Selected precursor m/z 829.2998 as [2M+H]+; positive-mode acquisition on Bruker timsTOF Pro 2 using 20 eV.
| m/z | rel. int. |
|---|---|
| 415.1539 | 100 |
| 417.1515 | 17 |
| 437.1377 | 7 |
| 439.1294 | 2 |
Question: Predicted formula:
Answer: C21H23ClN4O3
